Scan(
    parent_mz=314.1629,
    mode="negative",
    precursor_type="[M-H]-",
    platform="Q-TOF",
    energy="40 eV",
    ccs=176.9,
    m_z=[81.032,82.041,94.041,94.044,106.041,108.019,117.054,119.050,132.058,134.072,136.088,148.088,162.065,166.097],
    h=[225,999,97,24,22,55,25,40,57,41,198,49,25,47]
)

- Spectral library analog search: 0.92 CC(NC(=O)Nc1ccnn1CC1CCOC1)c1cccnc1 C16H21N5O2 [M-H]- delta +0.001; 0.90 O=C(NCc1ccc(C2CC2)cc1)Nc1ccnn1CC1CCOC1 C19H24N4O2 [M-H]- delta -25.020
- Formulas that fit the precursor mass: C16H21N5O2 (+2.1 ppm), C16H29NOS2 (+3.6 ppm), C11H27FN3O4P (-6.8 ppm), C13H25N5O2S (-8.6 ppm), C9H26N5O5P (+9.6 ppm); 24 CHNOPSFCl formulas within 10 ppm
- Give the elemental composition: C16H21N5O2
- Top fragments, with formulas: 136.088 C7H10N3-, 132.058 C7H6N3-, 108.019 C4H2N3O-, 94.041 C4H4N3-, 82.041 C3H4N3-
- Assign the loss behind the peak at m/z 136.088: C9H10N2O2
- Unsaturation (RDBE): 9
- Assigned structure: C#CCCC1(CCC(=O)Nc2ccnn2CC2CCOC2)N=N1
